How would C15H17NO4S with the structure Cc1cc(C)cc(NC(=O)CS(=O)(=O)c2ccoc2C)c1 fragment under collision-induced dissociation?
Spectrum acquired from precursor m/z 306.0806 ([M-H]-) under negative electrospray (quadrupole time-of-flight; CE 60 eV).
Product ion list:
63.961 4 O2S-
78.985 100 CH3O2S-
109.030 8
120.081 58 C8H10N-
121.077 9
154.981 8 C6H3O3S-
Collision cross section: 178.9
